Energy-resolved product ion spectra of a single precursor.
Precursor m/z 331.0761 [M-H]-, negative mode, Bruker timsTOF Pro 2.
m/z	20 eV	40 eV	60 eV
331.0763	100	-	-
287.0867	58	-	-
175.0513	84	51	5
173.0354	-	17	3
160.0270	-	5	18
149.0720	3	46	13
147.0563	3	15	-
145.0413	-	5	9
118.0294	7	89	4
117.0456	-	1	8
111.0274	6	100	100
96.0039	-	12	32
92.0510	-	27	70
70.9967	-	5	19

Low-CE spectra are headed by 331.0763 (C16H15N2O4S-); high-CE spectra are headed by 111.0274 (C6H7S-).
Annotate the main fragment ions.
287.0867 C15H15N2O2S-; 175.0513 C9H7N2O2-; 173.0354 C9H5N2O2-; 160.0270 C8H4N2O2-; 149.0720 C8H9N2O-; 147.0563 C8H7N2O-; 118.0294 C7H4NO-; 111.0274 C6H7S-
Empirical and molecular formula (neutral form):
C16H16N2O4S
Structure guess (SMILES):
Cc1cc(C(=O)Nc2cccc(C(=O)NCC(=O)O)c2)sc1C
State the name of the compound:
2-{[3-(4,5-dimethylthiophene-2-amido)phenyl]formamido}acetic acid
